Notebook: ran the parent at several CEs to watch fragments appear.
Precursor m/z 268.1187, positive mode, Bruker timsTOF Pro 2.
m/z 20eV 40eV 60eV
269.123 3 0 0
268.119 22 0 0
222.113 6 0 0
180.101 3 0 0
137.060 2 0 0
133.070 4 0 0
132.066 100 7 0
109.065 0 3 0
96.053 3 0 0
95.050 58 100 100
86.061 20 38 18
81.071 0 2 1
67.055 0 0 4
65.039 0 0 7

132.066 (C5H10NO3+) is most intense at low collision energy but is overtaken by 95.050 (C6H7O+) at high collision energy.
Question: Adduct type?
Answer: [M+H]+
Question: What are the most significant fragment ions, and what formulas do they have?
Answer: 132.066 C5H10NO3+; 95.050 C6H7O+; 86.061 C4H8NO+
Question: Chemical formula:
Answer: C13H17NO5
Question: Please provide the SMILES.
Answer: Cc1ccc(CCC(=O)N2CCOC(C(=O)O)C2)o1
